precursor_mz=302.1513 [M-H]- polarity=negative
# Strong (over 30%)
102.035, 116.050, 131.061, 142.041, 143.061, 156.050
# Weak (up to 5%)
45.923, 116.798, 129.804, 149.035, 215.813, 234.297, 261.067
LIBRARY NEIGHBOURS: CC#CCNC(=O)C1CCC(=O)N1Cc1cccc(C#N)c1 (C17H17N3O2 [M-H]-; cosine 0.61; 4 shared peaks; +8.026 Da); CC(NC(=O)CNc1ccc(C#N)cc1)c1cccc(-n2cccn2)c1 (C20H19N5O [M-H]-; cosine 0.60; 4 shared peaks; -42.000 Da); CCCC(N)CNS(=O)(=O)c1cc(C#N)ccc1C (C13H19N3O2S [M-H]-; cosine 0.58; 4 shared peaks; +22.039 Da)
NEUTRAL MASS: 303.1583
CANDIDATE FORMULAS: C16H21N3O3 (+0.9 ppm), C13H25ClF3NO (+3.0 ppm), C11H21F4N3O2 (+5.2 ppm), C14H20F3N3O (+9.0 ppm); 20 CHNOPSFCl formulas within 10 ppm
FORMULA: C16H21N3O3
FRAGMENTS: 143.061 C9H7N2-; 116.050 C8H6N-; 102.035 C7H4N-
SMILES: CC(C)(C)CN(CC(=O)O)C(=O)c1nn(C)c2ccccc12
INSTRUMENT: Bruker timsTOF Pro 2
COLLISION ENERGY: 60 eV
CCS: 187.1
